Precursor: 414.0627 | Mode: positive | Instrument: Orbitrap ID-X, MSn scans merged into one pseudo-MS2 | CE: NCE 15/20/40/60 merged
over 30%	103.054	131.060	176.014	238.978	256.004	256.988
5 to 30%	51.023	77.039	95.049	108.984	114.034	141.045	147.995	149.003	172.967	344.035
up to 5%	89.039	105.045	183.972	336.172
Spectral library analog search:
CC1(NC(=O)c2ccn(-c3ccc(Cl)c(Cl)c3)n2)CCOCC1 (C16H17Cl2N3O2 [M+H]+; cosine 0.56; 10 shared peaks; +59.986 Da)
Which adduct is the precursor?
[M+H]+
Monoisotopic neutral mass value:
413.0559
Formula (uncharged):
C18H13Cl2N7O
Substructure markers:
77.039 = phenyl
Groups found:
amide, benzene ring, pyrazole, aryl chloride
Please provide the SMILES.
O=C(NC(c1ccccc1)c1nn[nH]n1)c1ccn(-c2ccc(Cl)cc2Cl)n1
